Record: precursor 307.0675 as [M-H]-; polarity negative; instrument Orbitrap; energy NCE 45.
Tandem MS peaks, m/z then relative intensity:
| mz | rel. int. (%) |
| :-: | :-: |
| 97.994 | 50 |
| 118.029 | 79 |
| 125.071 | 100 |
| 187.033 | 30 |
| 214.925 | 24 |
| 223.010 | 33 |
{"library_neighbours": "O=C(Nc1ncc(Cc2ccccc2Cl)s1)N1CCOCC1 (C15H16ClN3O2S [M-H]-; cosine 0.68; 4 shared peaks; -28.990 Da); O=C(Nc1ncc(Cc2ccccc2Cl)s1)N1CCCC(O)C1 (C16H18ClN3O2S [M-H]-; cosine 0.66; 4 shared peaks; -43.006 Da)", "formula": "C15H17ClN2OS", "rdbe": "8", "groups": "amide, benzene ring, thiazole, aryl chloride", "smiles": "CCCCC(=O)Nc1ncc(Cc2ccccc2Cl)s1"}
